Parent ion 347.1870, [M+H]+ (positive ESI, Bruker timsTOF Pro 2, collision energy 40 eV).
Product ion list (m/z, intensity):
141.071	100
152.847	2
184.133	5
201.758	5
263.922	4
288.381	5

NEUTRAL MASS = 346.1794
PRECURSOR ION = C21H23N4O+
FORMULA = C21H22N4O
RDBE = 13
GROUPS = amide; benzene ring; piperidine
SMILES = C1CC(Nc2cccnn2)CCN1C(=O)Cc1ccc2ccccc2c1
